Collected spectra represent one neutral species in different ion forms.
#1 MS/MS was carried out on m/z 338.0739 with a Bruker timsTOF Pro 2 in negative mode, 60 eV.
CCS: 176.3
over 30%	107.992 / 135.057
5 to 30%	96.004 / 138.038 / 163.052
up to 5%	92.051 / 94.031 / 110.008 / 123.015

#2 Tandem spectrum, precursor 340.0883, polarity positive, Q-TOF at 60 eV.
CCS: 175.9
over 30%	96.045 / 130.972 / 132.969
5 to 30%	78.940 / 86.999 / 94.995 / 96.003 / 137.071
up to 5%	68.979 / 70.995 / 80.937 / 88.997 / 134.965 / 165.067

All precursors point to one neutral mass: 339.0812 from 338.0739 as [M-H]-, 339.0810 from 340.0883 as [M+H]+.
{"formula": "C15H18ClN3O2S", "fragments": "from the [M+H]+ precursor, 137.071 C7H9N2O+, 130.972 C5H4ClS+, 96.045 C5H6NO+, 96.003 C5H4S+, 94.995 C5H3S+", "smiles": "c1(C)nc(C)c(CC(=O)N(CC)Cc2ccc(Cl)s2)c(=O)[nH]1"}
